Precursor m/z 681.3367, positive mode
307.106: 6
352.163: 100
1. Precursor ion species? [2M+Na]+
2. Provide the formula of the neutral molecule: C18H23N3O3
3. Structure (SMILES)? Cc1cccc2c(C(=O)N3CCCC(NC(=O)N(C)C)C3)coc12
4. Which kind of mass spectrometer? Bruker timsTOF Pro 2
5. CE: stepped 20/40/60 eV
6. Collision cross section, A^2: 257.3
